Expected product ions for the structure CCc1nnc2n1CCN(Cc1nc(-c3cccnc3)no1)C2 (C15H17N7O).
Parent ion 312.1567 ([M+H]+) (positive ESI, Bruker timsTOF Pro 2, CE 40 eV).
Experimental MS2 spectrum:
94.065 (6) / 110.072 (16) [C5H8N3+] / 112.087 (6) [C5H10N3+] / 121.077 (16) [C7H9N2+] / 122.084 (27) [C7H10N2+] / 124.087 (6) [C6H10N3+] / 135.092 (35) / 136.090 (17) / 137.108 (100) / 165.114 (43) [C8H13N4+]
CCS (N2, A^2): 166.8
